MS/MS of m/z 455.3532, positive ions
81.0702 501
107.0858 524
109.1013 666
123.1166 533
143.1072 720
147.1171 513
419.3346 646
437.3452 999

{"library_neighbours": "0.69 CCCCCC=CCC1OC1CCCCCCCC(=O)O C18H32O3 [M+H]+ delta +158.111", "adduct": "[M+H-2H2O]+", "candidate_formulas": "C23H47F5N4O (+0.1 ppm), C27H51FO6 (+0.2 ppm), C31H46N4O (-0.2 ppm), C30H50O5 (+2.5 ppm), C25H48F2N4O3 (-4.9 ppm); 21 CHNOPSFCl formulas within 5 ppm", "formula": "C30H50O5", "fragments": "143.1072 C8H15O2+; 123.1166 C9H15+; 109.1013 C8H13+", "class": "Lipids and lipid-like molecules > Prenol lipids > Terpene glycosides", "np_class": "Terpenoids / Triterpenoids / Cycloartane triterpenoids", "smiles": "C1(O)CCC23CC24CCC2(C)C(C5(C)CCC(C(C)(C)O)O5)C(O)CC2(C)C4CC(O)C3C1(C)C", "name": "Cycloastragenol", "instrument": "Orbitrap ID-X", "collision_energy": "NCE 20/30/60 merged"}
